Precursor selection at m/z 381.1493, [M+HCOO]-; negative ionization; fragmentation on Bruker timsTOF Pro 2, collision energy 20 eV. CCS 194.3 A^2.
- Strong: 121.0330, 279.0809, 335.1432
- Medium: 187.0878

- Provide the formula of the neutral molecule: C17H24N2O3S
- Annotated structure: CC(C)(C)S(=O)(=O)CCNC(=O)CCn1ccc2ccccc21
